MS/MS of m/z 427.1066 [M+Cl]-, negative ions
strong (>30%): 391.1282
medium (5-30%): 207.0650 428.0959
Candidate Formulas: C22H20N2O5 (-0.1 ppm), C25H25ClS (+1.7 ppm), C12H26FN2O9P (+3.1 ppm), C23H16N6O (-3.5 ppm), C9H26Cl2N10OS (-4.3 ppm); 74 CHNOPSFCl formulas within 5 ppm
Formula: C22H20N2O5
Neutral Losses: ClH (hydrogen chloride) to 391.1282
Smiles: CC1(C)CC(=O)c2c(O)cc(OCC(=O)Nc3cccc4ncccc34)cc2O1
Instrument: Orbitrap ID-X
Collision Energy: NCE 15
